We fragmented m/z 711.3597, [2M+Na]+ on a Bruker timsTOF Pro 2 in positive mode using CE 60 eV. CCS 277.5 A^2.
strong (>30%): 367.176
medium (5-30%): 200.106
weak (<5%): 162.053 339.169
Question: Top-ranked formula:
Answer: C18H24N4O3
Question: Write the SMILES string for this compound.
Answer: Cc1ccc(C2CCCCCN2C(=O)c2cn(C3CCOC3)nn2)o1
